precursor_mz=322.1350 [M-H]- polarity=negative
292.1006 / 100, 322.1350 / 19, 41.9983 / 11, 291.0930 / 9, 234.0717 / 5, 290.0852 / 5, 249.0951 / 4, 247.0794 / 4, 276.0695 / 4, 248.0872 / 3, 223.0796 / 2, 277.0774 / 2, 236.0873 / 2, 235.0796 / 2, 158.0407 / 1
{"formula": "C19H18FN3O", "fragments": "292.1006 C18H13FN2O-, 291.0930 C18H12FN2O-, 290.0852 C18H11FN2O-, 276.0695 C17H9FN2O-, 249.0951 C17H12FN-, 247.0794 C17H10FN-, 234.0717 C16H9FN-, 41.9983 CNO-", "smiles": "CNCc1ccc(-c2[nH]c3cc(F)cc4c3c2CCNC4=O)cc1", "name": "Rucaparib", "instrument": "Orbitrap ID-X, MSn scans merged into one pseudo-MS2", "collision_energy": "merged NCE 20/40/45/60"}
